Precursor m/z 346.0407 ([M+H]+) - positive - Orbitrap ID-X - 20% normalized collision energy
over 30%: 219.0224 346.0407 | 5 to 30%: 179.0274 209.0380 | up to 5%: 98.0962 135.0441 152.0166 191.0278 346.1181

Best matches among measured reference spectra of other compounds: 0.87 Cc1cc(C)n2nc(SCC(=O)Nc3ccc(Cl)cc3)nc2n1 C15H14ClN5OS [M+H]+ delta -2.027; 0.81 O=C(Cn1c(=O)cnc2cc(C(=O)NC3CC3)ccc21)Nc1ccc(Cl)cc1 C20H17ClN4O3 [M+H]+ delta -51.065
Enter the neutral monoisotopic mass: 345.0339
Formulas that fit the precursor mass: C16H12ClN3O2S (-1.3 ppm), C9H9ClFN9OS (+3.2 ppm), C13H13ClFN3O3S (-4.6 ppm), C10H7F3N7O2P (-4.8 ppm); 55 CHNOPSFCl formulas within 5 ppm
Empirical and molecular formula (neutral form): C16H12ClN3O2S
Main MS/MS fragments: 219.0224 C10H7N2O2S+; 179.0274 C8H7N2OS+
Elucidated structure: O=C(Cn1cnc(-c2cccs2)cc1=O)Nc1ccccc1Cl
